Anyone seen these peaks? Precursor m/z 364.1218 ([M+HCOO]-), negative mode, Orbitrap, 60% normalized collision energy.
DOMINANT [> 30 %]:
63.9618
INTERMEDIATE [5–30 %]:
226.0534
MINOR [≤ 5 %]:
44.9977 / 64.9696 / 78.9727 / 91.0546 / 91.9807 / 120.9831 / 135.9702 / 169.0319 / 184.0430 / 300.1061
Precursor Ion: C18H22NO5S-
Fragments: 226.0534 C10H12NO3S-, 169.0319 C8H9O2S-, 91.0546 C7H7-, 78.9727 HNO2S-, 63.9618 O2S-
Formula: C17H21NO3S
Rdbe: 8
Smiles: Cc1cccc(CS(=O)(=O)NCC(O)Cc2ccccc2)c1
